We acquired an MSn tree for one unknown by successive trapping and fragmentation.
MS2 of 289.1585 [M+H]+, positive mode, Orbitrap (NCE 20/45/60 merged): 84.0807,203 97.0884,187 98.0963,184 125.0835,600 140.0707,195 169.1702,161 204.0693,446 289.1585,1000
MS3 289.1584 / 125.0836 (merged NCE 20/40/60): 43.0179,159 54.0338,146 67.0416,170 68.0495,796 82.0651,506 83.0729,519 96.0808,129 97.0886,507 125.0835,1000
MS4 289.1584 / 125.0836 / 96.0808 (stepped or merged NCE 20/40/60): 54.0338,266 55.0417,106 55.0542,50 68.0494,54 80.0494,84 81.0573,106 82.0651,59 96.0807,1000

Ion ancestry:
C13H25N2O3S+, minus C6H14NO2S gives C7H11NO+, minus CHO gives C6H10N+
Question: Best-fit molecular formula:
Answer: C13H24N2O3S
Question: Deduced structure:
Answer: CS(=O)(=O)CC(=O)N1CCCC1CN1CCCCC1
